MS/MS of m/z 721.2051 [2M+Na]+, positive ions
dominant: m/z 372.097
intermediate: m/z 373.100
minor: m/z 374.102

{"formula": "C14H18F3N3O2S", "instrument": "Bruker timsTOF Pro 2", "collision_energy": "20 eV", "ccs": "260.8"}
